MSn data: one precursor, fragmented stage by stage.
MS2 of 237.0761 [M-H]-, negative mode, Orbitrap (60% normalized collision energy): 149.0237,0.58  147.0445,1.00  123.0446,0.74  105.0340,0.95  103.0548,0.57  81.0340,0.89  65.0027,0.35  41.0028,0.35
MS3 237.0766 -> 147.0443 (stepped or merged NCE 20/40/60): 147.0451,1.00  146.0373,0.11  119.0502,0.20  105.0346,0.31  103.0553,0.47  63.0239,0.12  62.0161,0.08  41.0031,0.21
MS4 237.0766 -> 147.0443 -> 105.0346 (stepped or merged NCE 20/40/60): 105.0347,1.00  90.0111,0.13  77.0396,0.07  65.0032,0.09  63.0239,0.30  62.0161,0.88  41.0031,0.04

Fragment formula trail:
C12H13O5- -(C3H6O3)-> C9H7O2- -(C2H2O)-> C7H5O-
Formula: C12H14O5
Class: Organic oxygen compounds / Organooxygen compounds
Smiles: CCOC(=O)Cc1cc(O)cc(O)c1C(C)=O
Name: Curvulin
